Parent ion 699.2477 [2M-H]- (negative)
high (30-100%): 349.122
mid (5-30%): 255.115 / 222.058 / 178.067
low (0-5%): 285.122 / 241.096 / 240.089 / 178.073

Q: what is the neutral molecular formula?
C17H19FN2O5
Elemental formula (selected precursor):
C34H37F2N4O10-
Main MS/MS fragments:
255.115 C12H16FN2O3-; 222.058 C11H9FNO3-; 178.067 C10H9FNO-
What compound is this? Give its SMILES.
O=C(O)CC1CN(C(=O)c2cc(N3CCCC3=O)ccc2F)CCO1
Which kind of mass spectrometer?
Bruker timsTOF Pro 2
Collision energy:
20/40/60 eV combined
CCS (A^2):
242.7
